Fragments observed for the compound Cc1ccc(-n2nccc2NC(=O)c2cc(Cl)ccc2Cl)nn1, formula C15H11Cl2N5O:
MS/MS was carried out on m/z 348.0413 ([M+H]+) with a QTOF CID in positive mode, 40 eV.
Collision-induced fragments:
    237.9937; 0.08 "C10H6Cl2N3+"
    172.9560; 1.00 "C7H3Cl2O+"
    144.9611; 0.22 "C6H3Cl2+"
    108.9840; 0.02 "C6H2Cl+"
